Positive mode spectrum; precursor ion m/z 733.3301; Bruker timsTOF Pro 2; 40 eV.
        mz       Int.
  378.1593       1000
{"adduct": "[2M+Na]+", "formula": "C20H22FN3O2", "fragments": "378.1593 C20H22FN3NaO2+"}
